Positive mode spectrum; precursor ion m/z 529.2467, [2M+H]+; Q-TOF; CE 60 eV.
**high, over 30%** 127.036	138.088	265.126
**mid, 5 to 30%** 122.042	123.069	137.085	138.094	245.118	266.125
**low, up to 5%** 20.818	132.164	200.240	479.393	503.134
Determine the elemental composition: C13H14F2N4. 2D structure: Cn1c(NCc2ccc(F)c(F)c2)nnc1C1CC1.
